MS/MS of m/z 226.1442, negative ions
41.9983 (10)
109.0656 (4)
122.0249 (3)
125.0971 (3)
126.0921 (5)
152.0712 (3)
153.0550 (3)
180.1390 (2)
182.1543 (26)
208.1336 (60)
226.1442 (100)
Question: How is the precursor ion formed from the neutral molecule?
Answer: [M-H]-
Question: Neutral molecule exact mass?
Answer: 227.1521
Question: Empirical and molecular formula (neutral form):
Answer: C12H21NO3
Question: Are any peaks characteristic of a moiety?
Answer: 41.9983 = cyanate
Question: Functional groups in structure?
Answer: carboxylic acid, amide
Question: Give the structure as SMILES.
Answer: CC(C)(C)NC(=O)CC1(C(=O)O)CCCC1
Question: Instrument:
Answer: Orbitrap ID-X
Question: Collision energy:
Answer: merged NCE 20/30/45/60
